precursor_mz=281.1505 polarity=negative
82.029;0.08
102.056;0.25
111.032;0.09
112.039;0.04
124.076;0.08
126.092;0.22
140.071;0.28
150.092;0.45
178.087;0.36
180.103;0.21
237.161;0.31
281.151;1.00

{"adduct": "[M-H]-", "neutral_mass": "282.1580", "candidate_formulas": "C14H22N2O4 (-0.6 ppm), C15H23FN2S (+4.2 ppm), C17H21F3 (-6.2 ppm), C13H27ClO4 (-7.1 ppm); 18 CHNOPSFCl formulas within 10 ppm", "formula": "C14H22N2O4", "smiles": "C(C(=O)O)N(CC)C(=O)C1CC(=O)N(C2CCCC2)C1", "instrument": "Bruker timsTOF Pro 2", "collision_energy": "stepped 20/40/60 eV", "ccs": "171.5"}
